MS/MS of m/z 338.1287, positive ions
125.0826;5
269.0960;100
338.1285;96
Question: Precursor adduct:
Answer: [M+H]+
Question: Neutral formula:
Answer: C14H19N5O3S
Question: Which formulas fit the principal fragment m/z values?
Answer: 269.0960 C12H17N2O3S+, 125.0826 C5H9N4+
Question: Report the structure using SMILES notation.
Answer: COc1ccc(S(=O)(=O)N2CCN(Cc3nc[nH]n3)CC2)cc1
Question: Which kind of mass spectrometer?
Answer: Bruker timsTOF Pro 2
Question: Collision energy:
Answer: 20 eV
Question: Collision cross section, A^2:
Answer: 179.7
